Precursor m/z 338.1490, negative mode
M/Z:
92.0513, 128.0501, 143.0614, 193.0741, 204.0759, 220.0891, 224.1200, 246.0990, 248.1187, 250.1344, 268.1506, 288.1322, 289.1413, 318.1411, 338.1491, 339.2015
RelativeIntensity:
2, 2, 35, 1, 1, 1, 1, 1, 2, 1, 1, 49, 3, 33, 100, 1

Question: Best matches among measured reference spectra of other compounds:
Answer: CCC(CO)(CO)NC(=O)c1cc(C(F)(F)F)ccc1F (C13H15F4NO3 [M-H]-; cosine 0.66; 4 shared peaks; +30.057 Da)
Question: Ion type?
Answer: [M-H]-
Question: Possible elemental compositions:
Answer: C17H20F3N3O (+1.3 ppm), C15H25F3NO2P (-3.6 ppm), C16H25ClF3NO (-4.1 ppm), C10H23FN7O3P (-6.3 ppm); 45 CHNOPSFCl formulas within 10 ppm
Question: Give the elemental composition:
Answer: C17H20F3N3O
Question: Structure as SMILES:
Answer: OCc1cc2ccccc2nc1NCC1CCN(CC(F)(F)F)C1
Question: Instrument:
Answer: Bruker timsTOF Pro 2
Question: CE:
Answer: 20/40/60 eV combined
Question: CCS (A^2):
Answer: 178.5
